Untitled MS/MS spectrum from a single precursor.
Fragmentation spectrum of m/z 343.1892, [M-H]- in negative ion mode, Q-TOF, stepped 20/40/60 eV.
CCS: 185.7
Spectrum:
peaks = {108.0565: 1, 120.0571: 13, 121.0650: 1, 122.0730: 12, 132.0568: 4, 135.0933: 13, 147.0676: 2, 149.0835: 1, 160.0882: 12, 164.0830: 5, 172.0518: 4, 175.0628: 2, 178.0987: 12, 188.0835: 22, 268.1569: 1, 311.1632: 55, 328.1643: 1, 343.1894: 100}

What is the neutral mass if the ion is [M-H]-? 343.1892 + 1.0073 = 344.1965 Da.
Candidate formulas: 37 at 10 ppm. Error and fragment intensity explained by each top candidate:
C19H27F3O2 +0.5 ppm, 88%
C17H24N6O2 +1.2 ppm, 100%
C21H28O4 -6.6 ppm, 89%
C18H33O2PS +7.5 ppm, 94%
C17H29FN2O2S +9.0 ppm, 98%
Fragment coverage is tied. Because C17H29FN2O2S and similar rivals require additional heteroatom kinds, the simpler C17H24N6O2 is chosen (+1.2 ppm; RDBE 9).
Key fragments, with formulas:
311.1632 C16H19N6O-, loss of methanol (CH4O)
188.0835 C10H10N3O-, loss of C7H13N3O
135.0933 C8H11N2-, loss of C9H12N4O2
122.0730 C6H8N3-, loss of C11H15N3O2
120.0571 C6H6N3-, loss of C11H17N3O2
Which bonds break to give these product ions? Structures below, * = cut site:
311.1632 *C1CC(c2nc(C)n[nH]2)N(C(=O)c2cnc(C(C)C)nc2C)C1
188.0835 *CN(*)C(=O)c1cnc(C(C)C)nc1C
135.0933 *c1cnc(C(C)C)nc1C
Taken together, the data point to O=C(c1cnc(C(C)C)nc1C)N1CC(OC)CC1c1nc(C)n[nH]1 (C17H24N6O2).
